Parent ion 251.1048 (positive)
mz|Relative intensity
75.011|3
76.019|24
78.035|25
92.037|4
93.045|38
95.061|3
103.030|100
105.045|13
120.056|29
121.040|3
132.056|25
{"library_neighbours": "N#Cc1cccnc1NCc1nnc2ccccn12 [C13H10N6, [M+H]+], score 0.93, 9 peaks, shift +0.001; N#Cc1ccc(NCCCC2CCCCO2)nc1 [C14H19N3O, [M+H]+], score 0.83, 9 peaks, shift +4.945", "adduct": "[M+H]+", "candidate_formulas": "C10H19FN2S2 (+0.6 ppm), C15H13F3 (+2.4 ppm), C13H10N6 (+3.3 ppm), C9H18N2O4S (-4.8 ppm); 18 CHNOPSFCl formulas within 10 ppm", "formula": "C13H10N6", "smiles": "N#Cc1ccc(NCc2nnc3ccccn23)nc1", "name": "6-[({[1,2,4]triazolo[4,3-a]pyridin-3-yl}methyl)amino]pyridine-3-carbonitrile", "instrument": "Bruker timsTOF Pro 2", "collision_energy": "60 eV"}
